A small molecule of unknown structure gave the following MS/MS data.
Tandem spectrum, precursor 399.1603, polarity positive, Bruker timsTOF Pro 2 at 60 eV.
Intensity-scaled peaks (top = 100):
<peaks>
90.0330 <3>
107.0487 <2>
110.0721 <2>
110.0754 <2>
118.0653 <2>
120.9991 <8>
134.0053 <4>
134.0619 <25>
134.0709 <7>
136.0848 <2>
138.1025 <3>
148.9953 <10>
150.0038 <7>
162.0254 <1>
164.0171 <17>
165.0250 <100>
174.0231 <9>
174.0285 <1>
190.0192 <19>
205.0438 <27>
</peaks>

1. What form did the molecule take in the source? [M+H]+
2. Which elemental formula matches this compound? C19H22N6O2S
3. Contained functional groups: amide, methoxy, aniline nitrogen, benzene ring, piperidine, thiazole
4. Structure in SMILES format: COc1ccc(Nc2nc(C(=O)N3CCCC(c4nncn4C)C3)cs2)cc1
